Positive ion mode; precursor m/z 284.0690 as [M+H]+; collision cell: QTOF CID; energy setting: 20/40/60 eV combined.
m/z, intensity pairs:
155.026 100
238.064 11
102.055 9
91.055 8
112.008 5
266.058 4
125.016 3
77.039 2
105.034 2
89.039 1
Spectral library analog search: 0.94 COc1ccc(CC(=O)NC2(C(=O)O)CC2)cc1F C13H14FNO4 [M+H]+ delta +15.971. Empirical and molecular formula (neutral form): C13H14ClNO4. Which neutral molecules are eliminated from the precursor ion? CH2O2 (formic acid (or H2O + CO)) to 238.064. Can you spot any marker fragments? 125.016 = chlorobenzyl; 91.055 = benzyl/tropylium; 77.039 = phenyl. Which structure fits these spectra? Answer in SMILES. COc1ccc(CC(=O)NC2(C(=O)O)CC2)c(Cl)c1. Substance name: 1-[2-(2-chloro-4-methoxyphenyl)acetamido]cyclopropane-1-carboxylic acid.
